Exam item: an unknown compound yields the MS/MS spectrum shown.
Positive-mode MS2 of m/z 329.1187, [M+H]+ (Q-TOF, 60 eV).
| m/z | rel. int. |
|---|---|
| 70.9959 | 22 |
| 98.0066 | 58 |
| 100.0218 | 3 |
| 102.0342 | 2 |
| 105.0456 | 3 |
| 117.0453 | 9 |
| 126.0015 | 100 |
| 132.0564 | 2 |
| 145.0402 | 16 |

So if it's [M+H]+, the molecule itself is 329.1187 - 1.0073 = 328.1114 Da.
With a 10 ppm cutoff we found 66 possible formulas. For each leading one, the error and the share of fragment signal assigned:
C12H17FN6O2S -1.1 ppm, 100%
C15H16N6OS +2.4 ppm, 100%
C13H21N4O2PS -2.6 ppm, 100%
C14H21ClN4OS -3.2 ppm, 100%
C12H14F2N6O3 +5.7 ppm, 90%
Tied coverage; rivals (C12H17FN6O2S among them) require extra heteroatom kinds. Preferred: C15H16N6OS, +2.4 ppm, RDBE 11.
Reading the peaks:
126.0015 C5H4NOS+, loss of C10H13N5
100.0218 C4H6NS+, loss of C11H11N5O
98.0066 C4H4NS+, loss of C11H13N5O
Here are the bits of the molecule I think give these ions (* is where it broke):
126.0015 *C(=O)c1scnc1C
100.0218 *c1scnc1C
98.0066 *c1scnc1C
Conclusion: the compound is Cc1ncsc1C(=O)Nc1ccccc1-c1nnnn1C(C)C, formula C15H16N6OS.
